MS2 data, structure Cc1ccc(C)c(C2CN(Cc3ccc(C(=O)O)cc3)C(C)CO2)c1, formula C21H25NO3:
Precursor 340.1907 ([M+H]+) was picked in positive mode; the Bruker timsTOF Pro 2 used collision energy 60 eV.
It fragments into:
HIGH, 30-100%: 107.050 [C7H7O+]
MID, 5-30%: 77.040 [C6H5+],135.045 [C8H7O2+]
LOW, 0-5%: 79.055 [C6H7+],91.055 [C7H7+],117.071 [C9H9+],119.086 [C9H11+]
